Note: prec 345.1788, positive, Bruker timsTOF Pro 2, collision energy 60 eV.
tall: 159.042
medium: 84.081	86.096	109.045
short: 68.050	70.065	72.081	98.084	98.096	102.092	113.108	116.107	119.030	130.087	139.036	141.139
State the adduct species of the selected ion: [M+H]+
Molecule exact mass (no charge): 344.1712
Provide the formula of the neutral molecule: C17H23F3N2O2
Annotated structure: CCC(C(=O)O)N1CCCN(Cc2ccc(C(F)(F)F)cc2)CC1
Proper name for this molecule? 2-(4-{[4-(trifluoromethyl)phenyl]methyl}-1,4-diazepan-1-yl)butanoic acid
